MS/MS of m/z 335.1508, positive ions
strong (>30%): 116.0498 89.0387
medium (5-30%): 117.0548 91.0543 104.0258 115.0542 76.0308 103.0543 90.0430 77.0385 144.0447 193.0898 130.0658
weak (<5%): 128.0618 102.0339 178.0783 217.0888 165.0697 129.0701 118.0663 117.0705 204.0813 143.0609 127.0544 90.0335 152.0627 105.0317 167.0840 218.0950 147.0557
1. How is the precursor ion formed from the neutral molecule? [M+H]+
2. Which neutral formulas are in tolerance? C11H20ClFN8O (+0.8 ppm), C19H18N4O2 (+1.6 ppm), C16H19FN4O3 (-1.8 ppm), C10H24ClFN4O5 (+4.8 ppm), C11H25ClF2N4OS (+8.8 ppm); 57 CHNOPSFCl formulas within 10 ppm
3. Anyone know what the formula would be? C19H18N4O2
4. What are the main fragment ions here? 116.0498 C8H6N+, 115.0542 C9H7+, 91.0543 C7H7+, 89.0387 C7H5+, 76.0308 C6H4+
5. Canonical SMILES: C(=O)(c1ccccc1-n1ccnn1)N1CCOC(c2ccccc2)C1
6. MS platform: Bruker timsTOF Pro 2
7. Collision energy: 60 eV
8. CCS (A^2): 174.3
